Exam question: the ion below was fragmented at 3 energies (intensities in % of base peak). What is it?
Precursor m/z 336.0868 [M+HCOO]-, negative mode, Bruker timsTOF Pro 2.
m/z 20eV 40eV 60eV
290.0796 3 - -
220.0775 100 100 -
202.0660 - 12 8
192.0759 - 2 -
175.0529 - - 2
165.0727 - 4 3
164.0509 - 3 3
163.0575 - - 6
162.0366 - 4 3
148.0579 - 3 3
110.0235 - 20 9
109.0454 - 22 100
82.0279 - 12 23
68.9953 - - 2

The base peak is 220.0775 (C12H11FNO2-) when the collision energy is low and 109.0454 (C7H6F-) when it is high.
- What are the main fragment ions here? 220.0775 C12H11FNO2-, 202.0660 C12H9FNO-, 110.0235 C5H4NO2-, 109.0454 C7H6F-, 82.0279 C4H4NO-
- Candidate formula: C13H13F4NO2
- Annotation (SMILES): c1cc(C)c(C(=O)N2CCC(O)(C(F)(F)F)C2)cc1F
